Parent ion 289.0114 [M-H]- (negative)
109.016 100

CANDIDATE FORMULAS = C8H13F2O5PS (-0.9 ppm), C10H6ClF3N4O (+1.6 ppm), C10H8F2N2O4S (+4.8 ppm), C8H16FO4PS2 (-8.6 ppm), C6H10F3N4O2PS (-9.5 ppm); 66 CHNOPSFCl formulas within 10 ppm
FORMULA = C10H6ClF3N4O
SMILES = O=C(Nc1nnc[nH]1)c1cc(Cl)cc(C(F)(F)F)c1
INSTRUMENT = Bruker timsTOF Pro 2
COLLISION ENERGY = 60 eV
CCS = 153.7
